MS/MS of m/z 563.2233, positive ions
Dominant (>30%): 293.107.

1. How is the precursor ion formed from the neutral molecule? [2M+Na]+
2. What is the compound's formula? C16H15FN2O
3. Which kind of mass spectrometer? Bruker timsTOF Pro 2
4. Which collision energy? 20 eV
5. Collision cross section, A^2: 226.3
